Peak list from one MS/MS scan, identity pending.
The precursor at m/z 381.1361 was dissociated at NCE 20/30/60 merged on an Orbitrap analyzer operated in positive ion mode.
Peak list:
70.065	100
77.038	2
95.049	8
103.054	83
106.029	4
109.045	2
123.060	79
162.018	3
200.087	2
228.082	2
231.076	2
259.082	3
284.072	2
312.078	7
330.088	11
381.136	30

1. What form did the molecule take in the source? [M+H]+
2. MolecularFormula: C20H17FN4O3
3. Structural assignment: O=C1c2cc3nnn(CCc4cccc(F)c4)c(=O)c3cc2OCN1C1CC1
4. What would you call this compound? Tulrampator
